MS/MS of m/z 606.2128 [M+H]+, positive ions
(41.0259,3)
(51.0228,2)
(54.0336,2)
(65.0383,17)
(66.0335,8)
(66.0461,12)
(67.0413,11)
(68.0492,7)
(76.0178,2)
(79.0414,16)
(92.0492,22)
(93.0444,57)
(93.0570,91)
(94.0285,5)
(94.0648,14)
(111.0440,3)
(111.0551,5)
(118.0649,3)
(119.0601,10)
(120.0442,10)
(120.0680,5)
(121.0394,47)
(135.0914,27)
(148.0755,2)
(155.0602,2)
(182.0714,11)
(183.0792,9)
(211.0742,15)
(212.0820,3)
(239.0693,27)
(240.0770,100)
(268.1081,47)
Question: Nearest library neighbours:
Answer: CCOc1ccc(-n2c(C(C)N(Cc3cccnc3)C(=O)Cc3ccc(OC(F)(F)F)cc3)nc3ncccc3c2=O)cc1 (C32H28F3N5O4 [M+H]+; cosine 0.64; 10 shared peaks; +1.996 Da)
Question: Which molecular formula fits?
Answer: C32H27F4N5O3
Question: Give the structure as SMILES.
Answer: Fc1ccc(CC(=O)N(Cc2cccnc2)C(C)c2nc3ncccc3c(=O)n2-c2ccc(OCC)cc2)cc1C(F)(F)F
Question: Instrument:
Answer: Orbitrap ID-X, MSn scans merged into one pseudo-MS2
Question: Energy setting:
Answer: stepped or merged NCE 20/30/40/60
